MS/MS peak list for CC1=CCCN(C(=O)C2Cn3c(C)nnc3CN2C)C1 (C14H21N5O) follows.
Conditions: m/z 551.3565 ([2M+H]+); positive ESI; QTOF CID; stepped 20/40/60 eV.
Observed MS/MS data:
# TALL [>30%]
276.182 [C14H22N5O+]
# MEDIUM [5-30%]
151.098 [C7H11N4+]
# SHORT [<5%]
134.072 [C7H8N3+]
CCS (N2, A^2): 250.3
